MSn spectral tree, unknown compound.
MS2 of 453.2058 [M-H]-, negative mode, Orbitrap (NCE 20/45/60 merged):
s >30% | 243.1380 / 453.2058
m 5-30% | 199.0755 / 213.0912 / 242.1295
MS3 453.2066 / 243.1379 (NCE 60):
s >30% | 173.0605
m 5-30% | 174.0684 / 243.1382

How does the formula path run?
C30H29O4-, minus C14H10O2 gives C16H19O2-
Top-ranked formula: C30H30O4. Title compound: Biphenylindanone A. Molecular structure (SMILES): c1(-c2ccc(C(=O)O)cc2)cccc(COc2cc3c(c(C)c2C)C(=O)C(C2CCCC2)C3)c1.
